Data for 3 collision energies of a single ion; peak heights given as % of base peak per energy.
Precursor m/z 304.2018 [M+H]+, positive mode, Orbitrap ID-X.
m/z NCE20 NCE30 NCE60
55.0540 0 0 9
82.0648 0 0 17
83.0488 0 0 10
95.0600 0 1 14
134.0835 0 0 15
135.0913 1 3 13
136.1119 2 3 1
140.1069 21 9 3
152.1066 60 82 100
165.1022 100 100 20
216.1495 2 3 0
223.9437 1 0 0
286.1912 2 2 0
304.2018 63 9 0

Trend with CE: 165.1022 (C9H13N2O+) dominant early, 152.1066 (C9H14NO+) dominant late.
Fragmentation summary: 165.1022 C9H13N2O+, 152.1066 C9H14NO+, 140.1069 C8H14NO+, 135.0913 C8H11N2+, 134.0835 C8H10N2+, 95.0600 C5H7N2+, 82.0648 C5H8N+
Q: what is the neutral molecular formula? C17H25N3O2
Annotation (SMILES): Cn1nccc1C1OCCC1CN1CC2CC3CC2C1C3O
